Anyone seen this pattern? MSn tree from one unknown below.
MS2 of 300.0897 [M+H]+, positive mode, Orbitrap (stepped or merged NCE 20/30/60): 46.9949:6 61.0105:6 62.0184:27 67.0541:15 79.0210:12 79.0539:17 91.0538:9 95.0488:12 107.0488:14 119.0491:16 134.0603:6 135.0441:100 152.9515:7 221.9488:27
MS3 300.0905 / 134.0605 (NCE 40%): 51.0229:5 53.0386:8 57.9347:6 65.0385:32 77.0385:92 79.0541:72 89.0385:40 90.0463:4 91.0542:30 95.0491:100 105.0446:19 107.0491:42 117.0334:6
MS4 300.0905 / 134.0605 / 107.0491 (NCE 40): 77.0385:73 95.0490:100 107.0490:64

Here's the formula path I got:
C13H18NO5S+, minus C5H10O4S gives C8H8NO+, minus CHN gives C7H7O+
Chemical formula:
C13H17NO5S
Proposed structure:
O=C(O)c1cccc(CNS(=O)(=O)CC2CCCO2)c1
